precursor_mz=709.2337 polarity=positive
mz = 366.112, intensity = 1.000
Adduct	[2M+Na]+
Formula	C19H18FNO4
Precursor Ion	C38H36F2N2NaO8+
Instrument	Bruker timsTOF Pro 2
Collision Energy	40 eV
Ccs	271.8
